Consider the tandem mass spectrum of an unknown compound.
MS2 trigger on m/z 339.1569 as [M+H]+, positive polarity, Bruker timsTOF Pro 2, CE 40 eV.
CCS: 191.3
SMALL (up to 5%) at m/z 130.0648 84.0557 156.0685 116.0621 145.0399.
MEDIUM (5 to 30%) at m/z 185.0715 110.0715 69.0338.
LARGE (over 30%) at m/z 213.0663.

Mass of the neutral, [M+H]+ basis: 339.1569 - 1.0073 = 338.1496 Da
Neutral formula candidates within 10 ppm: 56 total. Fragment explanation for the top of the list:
C9H20ClFN10O +0.6 ppm, 98%
C12H21F3N6S -1.3 ppm, 97%
C17H18N6O2 +1.5 ppm, 100%
C14H22ClF3N4 +3.3 ppm, 98%
C12H19ClN10 +4.0 ppm, 100%
The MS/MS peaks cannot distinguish C17H18N6O2 from C12H19ClN10. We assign C17H18N6O2 (+1.5 ppm error, RDBE 12).
Explained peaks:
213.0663 C12H9N2O2+, loss of C5H10N4
185.0715 C11H9N2O+, loss of C6H10N4O
110.0715 C5H8N3+, loss of C12H11N3O2
Matched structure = 3-(5-cyclopropyl-1,2,4-oxadiazol-3-yl)-N-[1-(1-methyl-1H-1,2,4-triazol-5-yl)ethyl]benzamide, C17H18N6O2, CC(NC(=O)c1cccc(-c2noc(C3CC3)n2)c1)c1ncnn1C
